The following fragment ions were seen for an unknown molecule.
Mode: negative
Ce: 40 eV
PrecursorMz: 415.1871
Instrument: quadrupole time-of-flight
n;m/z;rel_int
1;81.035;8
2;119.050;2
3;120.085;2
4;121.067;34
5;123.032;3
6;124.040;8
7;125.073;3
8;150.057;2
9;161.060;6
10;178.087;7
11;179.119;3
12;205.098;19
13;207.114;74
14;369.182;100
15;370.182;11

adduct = [M+HCOO]-
precursor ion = C22H27N2O6-
fragments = 369.182 C21H25N2O4-; 207.114 C11H15N2O2-; 121.067 C8H9O-
neutral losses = CH2O2 (formic acid from the adduct) to 369.182
formula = C21H26N2O4
rdbe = 10
groups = amide, benzene ring, piperidine, furan
smiles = CCc1ccccc1OCC(=O)N1CCC(NC(=O)c2ccoc2C)CC1
